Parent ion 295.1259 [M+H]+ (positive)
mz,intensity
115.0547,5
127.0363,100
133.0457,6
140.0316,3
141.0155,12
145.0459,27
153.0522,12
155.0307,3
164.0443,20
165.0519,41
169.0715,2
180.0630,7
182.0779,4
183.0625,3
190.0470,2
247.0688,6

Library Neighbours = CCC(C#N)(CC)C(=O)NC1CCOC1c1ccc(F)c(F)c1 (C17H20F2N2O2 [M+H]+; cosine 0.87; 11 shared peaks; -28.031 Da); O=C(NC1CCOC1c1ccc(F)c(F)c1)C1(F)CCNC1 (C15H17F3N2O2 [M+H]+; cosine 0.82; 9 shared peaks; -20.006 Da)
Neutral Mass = 294.1180
Candidate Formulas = C10H19F5N2S (-1.0 ppm), C15H16F2N2O2 (+2.2 ppm), C12H23ClN2O2S (+5.9 ppm), C8H19N6O4P (-6.5 ppm), C21H14N2 (+9.9 ppm); 30 CHNOPSFCl formulas within 10 ppm
Formula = C15H16F2N2O2
Smiles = CC(C)(C#N)C(=O)NC1CCOC1c1ccc(F)c(F)c1
Instrument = Bruker timsTOF Pro 2
Collision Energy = 40 eV
Ccs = 168.3
